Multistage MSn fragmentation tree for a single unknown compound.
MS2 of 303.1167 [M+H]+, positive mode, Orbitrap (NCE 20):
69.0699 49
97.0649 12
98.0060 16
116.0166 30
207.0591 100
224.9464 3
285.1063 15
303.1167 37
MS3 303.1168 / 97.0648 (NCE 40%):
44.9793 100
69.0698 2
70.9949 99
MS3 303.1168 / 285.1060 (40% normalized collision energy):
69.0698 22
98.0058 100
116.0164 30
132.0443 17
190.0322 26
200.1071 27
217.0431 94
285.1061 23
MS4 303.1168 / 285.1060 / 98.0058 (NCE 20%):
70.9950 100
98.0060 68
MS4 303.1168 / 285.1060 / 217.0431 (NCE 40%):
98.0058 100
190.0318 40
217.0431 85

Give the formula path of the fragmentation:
C16H19N2O2S+, minus C10H10N2OS gives C6H9O+
C16H19N2O2S+, minus H2O gives C16H17N2OS+, minus C12H13NO gives C4H4NS+
C16H19N2O2S+, minus H2O gives C16H17N2OS+, minus C5H8 gives C11H9N2OS+
1. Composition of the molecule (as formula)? C16H18N2O2S
2. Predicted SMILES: O=C(Nc1cccc(OCc2cscn2)c1)C1CCCC1
